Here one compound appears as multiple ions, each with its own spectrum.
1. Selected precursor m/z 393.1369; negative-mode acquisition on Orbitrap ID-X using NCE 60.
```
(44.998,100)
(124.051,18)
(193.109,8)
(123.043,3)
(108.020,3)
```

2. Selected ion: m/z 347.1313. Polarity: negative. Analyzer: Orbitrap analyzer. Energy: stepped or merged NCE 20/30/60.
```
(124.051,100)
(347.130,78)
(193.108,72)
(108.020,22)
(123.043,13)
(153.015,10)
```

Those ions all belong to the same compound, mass 348.1387 from 393.1369 as [M+HCOO]-, 348.1386 from 347.1313 as [M-H]-.
Q: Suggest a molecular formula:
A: C17H18F2N4O2
Q: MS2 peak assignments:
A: from the [M+HCOO]- precursor, 193.109 C9H13N4O-; 124.051 C5H6N3O-; 123.043 C5H5N3O-
Q: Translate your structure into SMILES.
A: CC(=O)Nc1cnn(C2CCN(C(=O)Cc3ccc(F)cc3F)C2)c1
